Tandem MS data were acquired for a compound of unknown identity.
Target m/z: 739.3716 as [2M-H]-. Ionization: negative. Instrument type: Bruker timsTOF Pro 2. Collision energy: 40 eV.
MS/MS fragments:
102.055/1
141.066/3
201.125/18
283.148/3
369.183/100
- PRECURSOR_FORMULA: C42H51N4O8-
- Assign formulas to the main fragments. 369.183 C21H25N2O4-; 201.125 C9H17N2O3-
- Formula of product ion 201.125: C9H17N2O3-
- MolecularFormula: C21H26N2O4
- Unsaturation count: 10
- Substructures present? carboxylic acid, amide, benzene ring
- Proposed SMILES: c1cc(CC(=O)NC(C(=O)NCC(C)C(=O)O)C(C)C)cc2ccccc12
